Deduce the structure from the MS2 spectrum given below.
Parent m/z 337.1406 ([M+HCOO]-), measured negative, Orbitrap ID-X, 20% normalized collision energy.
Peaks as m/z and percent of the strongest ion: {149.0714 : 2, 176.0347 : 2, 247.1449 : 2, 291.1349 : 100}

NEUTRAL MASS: 292.1423
PRECURSOR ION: C16H21N2O6-
NEUTRAL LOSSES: CH2O2 (formic acid from the adduct) to 291.1349
FORMULA: C15H20N2O4
GROUPS: carboxylic acid, urea, benzene ring
SMILES: CC1CC(NC(=O)NCc2cccc(C(=O)O)c2)C(C)O1
